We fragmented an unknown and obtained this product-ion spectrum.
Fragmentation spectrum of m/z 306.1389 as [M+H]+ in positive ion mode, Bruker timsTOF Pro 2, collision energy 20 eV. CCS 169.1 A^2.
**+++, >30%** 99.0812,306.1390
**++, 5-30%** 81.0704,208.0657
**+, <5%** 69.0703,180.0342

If [M+H]+ is correct, the neutral compound is 306.1389 - 1.0073 = 305.1316 Da.
28 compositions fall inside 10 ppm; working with C14H19N5OS (+1.9 ppm; RDBE 8).
Key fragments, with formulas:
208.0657 C8H10N5S+, loss of C6H10O
99.0812 C6H11O+, loss of C8H9N5S
81.0704 C6H9+, loss of C8H11N5OS
69.0703 C5H9+, loss of C9H11N5OS
Candidate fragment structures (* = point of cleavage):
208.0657 *Sc1nnc(-c2cnccn2)n1CC
99.0812 *CC1CCOCC1
Hit: 2-(4-ethyl-5-{[(oxan-4-yl)methyl]sulfanyl}-4H-1,2,4-triazol-3-yl)pyrazine, C14H19N5OS, CCn1c(SCC2CCOCC2)nnc1-c1cnccn1
